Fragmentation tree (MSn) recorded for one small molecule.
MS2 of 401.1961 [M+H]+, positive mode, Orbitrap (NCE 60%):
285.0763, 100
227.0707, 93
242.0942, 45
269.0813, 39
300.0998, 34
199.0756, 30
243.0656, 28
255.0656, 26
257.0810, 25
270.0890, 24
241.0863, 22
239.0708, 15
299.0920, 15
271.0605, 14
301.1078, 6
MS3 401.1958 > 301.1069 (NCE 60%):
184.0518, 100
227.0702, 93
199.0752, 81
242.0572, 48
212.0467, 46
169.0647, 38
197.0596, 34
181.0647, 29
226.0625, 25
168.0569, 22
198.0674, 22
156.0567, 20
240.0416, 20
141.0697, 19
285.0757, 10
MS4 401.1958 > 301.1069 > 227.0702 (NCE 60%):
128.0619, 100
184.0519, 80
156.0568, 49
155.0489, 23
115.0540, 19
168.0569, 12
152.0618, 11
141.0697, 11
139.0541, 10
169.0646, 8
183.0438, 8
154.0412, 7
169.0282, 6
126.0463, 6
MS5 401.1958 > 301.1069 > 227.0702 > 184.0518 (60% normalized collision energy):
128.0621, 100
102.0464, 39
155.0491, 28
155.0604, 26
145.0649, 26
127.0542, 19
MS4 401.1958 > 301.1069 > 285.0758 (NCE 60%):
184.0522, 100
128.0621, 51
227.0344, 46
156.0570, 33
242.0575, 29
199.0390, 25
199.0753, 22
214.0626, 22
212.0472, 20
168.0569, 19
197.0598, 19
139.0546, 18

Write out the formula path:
C23H29O6+ -(C6H12O)-> C17H17O5+ -(CH4)-> C16H13O5+
Question: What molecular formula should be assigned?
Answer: C23H28O6
Question: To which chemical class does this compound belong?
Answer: Hydrolyzable tannins
Question: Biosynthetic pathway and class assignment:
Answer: Shikimates and Phenylpropanoids / Lignans / Dibenzocyclooctadienes lignans
Question: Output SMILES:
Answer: COc1cc2c(c(OC)c1OC)-c1c(cc3c(c1OC)OCO3)CC(C)C(C)C2
